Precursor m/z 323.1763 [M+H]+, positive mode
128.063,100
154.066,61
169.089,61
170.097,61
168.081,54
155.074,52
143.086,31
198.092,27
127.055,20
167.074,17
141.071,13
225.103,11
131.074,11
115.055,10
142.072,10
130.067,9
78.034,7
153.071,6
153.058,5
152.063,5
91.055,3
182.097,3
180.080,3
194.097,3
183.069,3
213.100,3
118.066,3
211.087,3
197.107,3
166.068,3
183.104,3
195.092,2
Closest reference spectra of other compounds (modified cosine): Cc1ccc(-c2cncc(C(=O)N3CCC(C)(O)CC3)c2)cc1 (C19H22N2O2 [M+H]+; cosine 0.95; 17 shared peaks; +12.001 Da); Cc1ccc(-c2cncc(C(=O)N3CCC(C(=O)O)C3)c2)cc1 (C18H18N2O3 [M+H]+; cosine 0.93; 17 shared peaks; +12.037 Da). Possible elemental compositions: C12H24ClFN6O (+1.9 ppm), C20H22N2O2 (+2.8 ppm), C12H23F5N2O2 (+3.3 ppm), C12H26N4O4S (+4.8 ppm), C15H20F2N6 (-8.5 ppm); 28 CHNOPSFCl formulas within 10 ppm. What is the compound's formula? C20H22N2O2. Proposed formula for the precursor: C20H23N2O2+. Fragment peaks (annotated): 170.097 C12H12N+, 169.089 C12H11N+, 168.081 C12H10N+, 155.074 C11H9N+, 154.066 C11H8N+. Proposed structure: Cc1ccc(-c2cncc(C(=O)N3CCC(O)(C4CC4)C3)c2)cc1. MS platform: Bruker timsTOF Pro 2. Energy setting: 60 eV. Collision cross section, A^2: 188.7.
